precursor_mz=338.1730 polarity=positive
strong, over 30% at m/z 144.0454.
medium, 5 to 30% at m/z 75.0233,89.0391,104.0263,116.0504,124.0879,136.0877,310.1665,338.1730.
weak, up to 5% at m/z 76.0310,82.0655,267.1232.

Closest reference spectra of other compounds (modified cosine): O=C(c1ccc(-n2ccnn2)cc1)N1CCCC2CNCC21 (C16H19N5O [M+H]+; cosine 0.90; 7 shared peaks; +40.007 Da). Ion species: [M+H]+. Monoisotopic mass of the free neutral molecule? 337.1651. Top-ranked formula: C17H19N7O. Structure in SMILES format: n1nc(C2CC2)n(C)c1CN(C)C(=O)c1ccc(-n2ccnn2)cc1. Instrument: Bruker timsTOF Pro 2. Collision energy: 20/40/60 eV combined. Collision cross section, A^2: 189.3.
